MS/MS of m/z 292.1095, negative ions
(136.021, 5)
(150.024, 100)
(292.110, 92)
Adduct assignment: [M-H]-
Calc. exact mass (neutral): 293.1176
Formula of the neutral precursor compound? C14H16FN3O3
Major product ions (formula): 150.024 C7H3FN2O-, 136.021 C7H3FNO-
What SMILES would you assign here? O=C1C(Nc2nc3cc(F)ccc3o2)CCCN1CCO
Instrument: Bruker timsTOF Pro 2
Which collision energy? 20/40/60 eV combined
CCS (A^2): 179.8
